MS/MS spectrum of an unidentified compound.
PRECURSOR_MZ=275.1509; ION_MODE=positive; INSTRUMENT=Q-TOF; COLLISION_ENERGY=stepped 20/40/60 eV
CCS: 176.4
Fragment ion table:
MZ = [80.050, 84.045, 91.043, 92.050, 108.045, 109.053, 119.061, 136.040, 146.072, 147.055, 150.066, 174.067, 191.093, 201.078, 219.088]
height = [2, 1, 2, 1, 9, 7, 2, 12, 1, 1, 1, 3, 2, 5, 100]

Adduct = [M+H]+
Formula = C14H18N4O2
Smiles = Cc1cc(C(=O)Nc2cnn(C(C)(C)C)c2)cc(O)n1
